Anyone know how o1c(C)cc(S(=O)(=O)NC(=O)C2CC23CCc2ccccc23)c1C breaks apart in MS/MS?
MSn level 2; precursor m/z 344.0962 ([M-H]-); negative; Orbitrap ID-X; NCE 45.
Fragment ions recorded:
dominant, over 30%:
41.9982 [CNO-] 79.9810 [H2NO2S-] 174.0233 [C6H8NO3S-]
intermediate, 5 to 30%:
61.9704 [NOS-] 93.0345 [C6H5O-] 115.0554 [C9H7-] 143.0867 [C11H11-] 186.0927 [C12H12NO-]
minor, up to 5%:
63.9622 [O2S-] 141.0710 [C11H9-] 344.0976 [C18H18NO4S-]
